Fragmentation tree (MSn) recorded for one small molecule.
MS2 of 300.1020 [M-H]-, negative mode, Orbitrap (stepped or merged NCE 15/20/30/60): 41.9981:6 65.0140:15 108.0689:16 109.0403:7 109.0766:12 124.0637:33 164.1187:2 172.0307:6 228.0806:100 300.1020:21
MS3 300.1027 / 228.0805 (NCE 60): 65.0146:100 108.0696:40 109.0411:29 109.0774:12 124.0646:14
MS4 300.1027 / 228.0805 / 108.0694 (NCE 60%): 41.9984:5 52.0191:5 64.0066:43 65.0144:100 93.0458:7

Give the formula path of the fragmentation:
C12H18N3O4S-, minus C3H4O2 gives C9H14N3O2S-, minus C3H6NO2S gives C6H8N2-
Q: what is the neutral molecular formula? C12H19N3O4S. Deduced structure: CC(C)c1ncc(S(=O)(=O)N(CCC(=O)O)C2CC2)[nH]1.
